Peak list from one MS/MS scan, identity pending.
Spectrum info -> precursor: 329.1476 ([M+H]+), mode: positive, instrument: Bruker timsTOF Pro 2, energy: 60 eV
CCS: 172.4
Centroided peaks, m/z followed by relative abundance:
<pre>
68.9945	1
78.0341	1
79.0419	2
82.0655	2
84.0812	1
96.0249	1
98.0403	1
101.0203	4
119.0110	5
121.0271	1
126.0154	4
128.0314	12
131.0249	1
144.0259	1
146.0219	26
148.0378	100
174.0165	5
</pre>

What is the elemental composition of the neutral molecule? C16H19F3N2O2. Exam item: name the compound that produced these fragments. 4-[3-(cyclopropylmethoxy)piperidine-1-carbonyl]-3-(trifluoromethyl)pyridine. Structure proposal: O=C(c1ccncc1C(F)(F)F)N1CCCC(OCC2CC2)C1.
